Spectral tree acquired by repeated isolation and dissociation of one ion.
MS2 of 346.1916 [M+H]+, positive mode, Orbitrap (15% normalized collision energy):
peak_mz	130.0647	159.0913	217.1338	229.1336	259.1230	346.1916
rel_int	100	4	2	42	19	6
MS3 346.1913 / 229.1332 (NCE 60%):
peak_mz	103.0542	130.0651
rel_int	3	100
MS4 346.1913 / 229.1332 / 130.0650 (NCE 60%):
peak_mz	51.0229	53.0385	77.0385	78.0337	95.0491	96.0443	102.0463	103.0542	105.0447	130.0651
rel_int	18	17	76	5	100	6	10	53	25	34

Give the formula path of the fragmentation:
C22H24N3O+, minus C8H7N gives C14H17N2O+, minus C5H9NO gives C9H8N+
Formula	C22H23N3O
Smiles	CCCC(=O)N(Cc1cccc2[nH]ccc12)Cc1cccc2[nH]ccc12
